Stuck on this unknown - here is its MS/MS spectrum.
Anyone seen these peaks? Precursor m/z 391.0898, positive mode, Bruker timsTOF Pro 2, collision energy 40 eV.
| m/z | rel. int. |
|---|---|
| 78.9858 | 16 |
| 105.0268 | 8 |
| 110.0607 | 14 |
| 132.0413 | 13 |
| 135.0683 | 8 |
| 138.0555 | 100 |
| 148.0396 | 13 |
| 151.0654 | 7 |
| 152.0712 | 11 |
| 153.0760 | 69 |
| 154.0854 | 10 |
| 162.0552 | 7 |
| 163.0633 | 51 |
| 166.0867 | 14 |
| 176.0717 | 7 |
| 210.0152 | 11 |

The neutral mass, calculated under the [M+H]+ assumption, is 391.0898 - 1.0073 = 390.0825 Da.
200 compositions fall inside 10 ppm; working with C14H16F2N4O5S (+4.0 ppm; RDBE 8).
Formulas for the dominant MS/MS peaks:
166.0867 C9H12NO2+, loss of C5H5F2N3O3S
162.0552 C9H8NO2+, loss of C5H9F2N3O3S
154.0854 C8H12NO2+, loss of C6H5F2N3O3S
148.0396 C8H6NO2+, loss of C6H11F2N3O3S
138.0555 C7H8NO2+, loss of C7H9F2N3O3S
78.9858 CH3O2S+, loss of C13H14F2N4O3
Fragment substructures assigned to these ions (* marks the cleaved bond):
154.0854 *Nc1ccc(OC)c(OC)c1
78.9858 *S(C)(=O)=O
Our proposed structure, COc1ccc(NC(=O)Cn2nc(C(F)F)c(S(C)(=O)=O)n2)cc1OC, matches the formula C14H16F2N4O5S.
